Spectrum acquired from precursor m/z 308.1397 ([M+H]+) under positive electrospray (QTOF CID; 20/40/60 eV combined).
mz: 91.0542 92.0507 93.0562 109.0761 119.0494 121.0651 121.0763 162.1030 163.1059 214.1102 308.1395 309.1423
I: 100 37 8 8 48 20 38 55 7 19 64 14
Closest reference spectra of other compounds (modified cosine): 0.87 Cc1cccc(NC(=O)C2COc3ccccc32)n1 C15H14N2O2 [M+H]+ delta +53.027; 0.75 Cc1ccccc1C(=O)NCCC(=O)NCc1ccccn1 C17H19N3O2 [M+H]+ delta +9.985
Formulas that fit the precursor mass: C11H22F4NO2P (0.0 ppm), C18H17N3O2 (+1.1 ppm), C10H22ClN7S (-7.1 ppm), C15H21N3O2S (-9.8 ppm); 31 CHNOPSFCl formulas within 10 ppm
Predicted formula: C18H17N3O2
Assign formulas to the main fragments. 162.1030 C9H12N3+, 121.0763 C7H9N2+, 119.0494 C8H7O+, 92.0507 C6H6N+, 91.0542 C7H7+
Structure, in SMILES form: N#CCCN(Cc1ccccn1)C(=O)C1Cc2ccccc2O1
